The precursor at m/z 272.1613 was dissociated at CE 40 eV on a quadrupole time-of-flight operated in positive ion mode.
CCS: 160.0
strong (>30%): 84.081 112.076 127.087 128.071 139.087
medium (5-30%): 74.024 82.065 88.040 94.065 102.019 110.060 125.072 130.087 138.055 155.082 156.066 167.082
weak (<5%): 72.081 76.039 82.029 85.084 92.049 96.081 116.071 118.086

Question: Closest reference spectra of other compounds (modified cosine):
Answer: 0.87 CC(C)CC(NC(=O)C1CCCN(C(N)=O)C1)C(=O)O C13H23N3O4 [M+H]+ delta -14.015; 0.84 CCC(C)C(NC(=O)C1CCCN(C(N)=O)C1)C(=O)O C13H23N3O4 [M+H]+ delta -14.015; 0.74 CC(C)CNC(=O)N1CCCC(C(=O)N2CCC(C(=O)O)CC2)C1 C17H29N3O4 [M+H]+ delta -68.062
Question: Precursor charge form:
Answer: [M+H]+
Question: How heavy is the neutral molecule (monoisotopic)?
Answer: 271.1532
Question: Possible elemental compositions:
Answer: C15H20F3N (-2.8 ppm), C12H21N3O4 (+3.0 ppm), C12H21F4NO (-7.0 ppm); 11 CHNOPSFCl formulas within 10 ppm
Question: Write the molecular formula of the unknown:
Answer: C12H21N3O4
Question: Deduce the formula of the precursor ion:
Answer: C12H22N3O4+
Question: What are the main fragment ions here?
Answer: 127.087 C6H11N2O+, 112.076 C6H10NO+, 84.081 C5H10N+
Question: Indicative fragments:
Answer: 84.081 = tetrahydropyridinium (piperidine type)
Question: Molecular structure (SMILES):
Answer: CC(C)N(CC(=O)O)C(=O)C1CCCN(C(N)=O)C1
